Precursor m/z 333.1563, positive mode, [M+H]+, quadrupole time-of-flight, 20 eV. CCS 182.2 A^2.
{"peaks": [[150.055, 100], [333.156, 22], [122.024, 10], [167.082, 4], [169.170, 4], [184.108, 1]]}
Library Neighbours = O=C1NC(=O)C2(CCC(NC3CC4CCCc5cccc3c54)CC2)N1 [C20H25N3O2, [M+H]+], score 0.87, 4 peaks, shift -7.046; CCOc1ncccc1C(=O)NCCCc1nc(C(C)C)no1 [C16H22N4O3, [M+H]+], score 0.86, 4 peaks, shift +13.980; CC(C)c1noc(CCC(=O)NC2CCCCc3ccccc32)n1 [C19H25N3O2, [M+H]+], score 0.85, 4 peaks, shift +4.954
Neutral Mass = 332.1485
Formula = C16H20N4O4
Precursor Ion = C16H21N4O4+
Fragments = 167.082 C8H11N2O2+, 150.055 C8H8NO2+, 122.024 C6H4NO2+
Smiles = CCOc1ccc(C(=O)NC2COCC2Oc2cnn(C)c2)cn1
